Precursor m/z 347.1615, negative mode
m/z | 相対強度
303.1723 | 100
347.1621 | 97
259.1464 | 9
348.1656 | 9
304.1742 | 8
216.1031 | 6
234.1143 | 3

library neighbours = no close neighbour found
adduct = [M-H]-
candidate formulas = C18H24N2O5 (+0.7 ppm), C11H22ClFN10 (-3.9 ppm), C13H22F2N6O3 (-9.7 ppm); 55 CHNOPSFCl formulas within 10 ppm
formula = C18H24N2O5
neutral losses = CO2 (carbon dioxide) to 303.1723
groups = carboxylic acid, amide, benzene ring, morpholine
smiles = CC(C)CC(NC(=O)c1ccc(C(=O)O)cc1)C(=O)N1CCOCC1
name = 4-{[(2S)-4-methyl-1-(morpholin-4-yl)-1-oxopentan-2-yl]carbamoyl}benzoic acid
instrument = Bruker timsTOF Pro 2
collision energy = 20 eV
ccs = 199.9
